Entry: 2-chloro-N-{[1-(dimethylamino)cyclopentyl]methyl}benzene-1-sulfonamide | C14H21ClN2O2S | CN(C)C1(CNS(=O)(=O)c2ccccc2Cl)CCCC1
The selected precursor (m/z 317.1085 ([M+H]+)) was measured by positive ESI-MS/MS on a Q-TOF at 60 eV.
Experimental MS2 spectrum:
> 30 % at m/z 111.0000.
5–30 % at m/z 75.0230,79.0540,81.0700,77.0386,139.0059,74.0151.
CCS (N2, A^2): 168.2
